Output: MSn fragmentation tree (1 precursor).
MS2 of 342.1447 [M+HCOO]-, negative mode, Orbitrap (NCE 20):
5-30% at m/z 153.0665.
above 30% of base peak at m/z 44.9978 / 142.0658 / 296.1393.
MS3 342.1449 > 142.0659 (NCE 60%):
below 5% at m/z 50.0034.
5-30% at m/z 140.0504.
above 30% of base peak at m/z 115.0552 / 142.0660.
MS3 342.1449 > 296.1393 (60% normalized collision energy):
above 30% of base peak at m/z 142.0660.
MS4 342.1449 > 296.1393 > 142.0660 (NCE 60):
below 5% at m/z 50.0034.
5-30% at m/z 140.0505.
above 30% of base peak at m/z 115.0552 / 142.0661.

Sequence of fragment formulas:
C18H20N3O4- -(C8H12N2O4)-> C10H8N-
C18H20N3O4- -(CH2O2)-> C17H18N3O2- -(C7H10N2O2)-> C10H8N-
FORMULA: C17H19N3O2
SMILES: O=C(NCC(=O)N1CCCC1)Nc1ccc2ccccc2c1
